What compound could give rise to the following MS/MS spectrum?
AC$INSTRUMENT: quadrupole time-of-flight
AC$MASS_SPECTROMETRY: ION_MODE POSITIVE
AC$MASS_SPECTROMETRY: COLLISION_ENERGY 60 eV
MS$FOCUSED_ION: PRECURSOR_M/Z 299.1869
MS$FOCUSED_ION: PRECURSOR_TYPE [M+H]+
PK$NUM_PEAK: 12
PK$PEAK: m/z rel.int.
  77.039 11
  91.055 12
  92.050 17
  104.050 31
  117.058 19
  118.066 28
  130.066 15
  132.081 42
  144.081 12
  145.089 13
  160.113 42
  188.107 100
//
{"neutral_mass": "298.1794", "precursor_ion": "C17H23N4O+", "fragments": "188.107 C12H14NO+, 160.113 C11H14N+, 132.081 C9H10N+, 118.066 C8H8N+, 104.050 C7H6N+", "diagnostic_ions": "77.039 = phenyl", "formula": "C17H22N4O", "rdbe": "9", "groups": "amide, aniline nitrogen, benzene ring, piperidine, imidazole", "smiles": "CN(Cc1ncc[nH]1)C(=O)c1ccc(N2CCCCC2)cc1"}
